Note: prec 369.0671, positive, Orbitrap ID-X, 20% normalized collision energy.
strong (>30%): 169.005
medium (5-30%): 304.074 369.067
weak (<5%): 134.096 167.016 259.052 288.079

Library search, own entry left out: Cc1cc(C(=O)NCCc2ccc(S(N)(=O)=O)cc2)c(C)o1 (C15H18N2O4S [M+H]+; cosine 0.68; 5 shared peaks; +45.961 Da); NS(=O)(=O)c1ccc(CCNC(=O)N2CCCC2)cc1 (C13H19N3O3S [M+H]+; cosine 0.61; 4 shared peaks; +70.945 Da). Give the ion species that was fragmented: [M+H]+. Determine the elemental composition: C16H17ClN2O4S. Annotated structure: COc1ccc(Cl)cc1C(=O)NCCc1ccc(S(N)(=O)=O)cc1.
